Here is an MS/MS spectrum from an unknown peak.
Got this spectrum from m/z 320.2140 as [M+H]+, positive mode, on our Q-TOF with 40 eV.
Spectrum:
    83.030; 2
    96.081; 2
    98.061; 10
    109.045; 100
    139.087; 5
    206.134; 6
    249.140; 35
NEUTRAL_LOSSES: C4H9N (pyrrolidine) to 249.140. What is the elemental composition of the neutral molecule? C18H26FN3O. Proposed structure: O=C(NCC1CCN(Cc2ccccc2F)CC1)N1CCCC1.
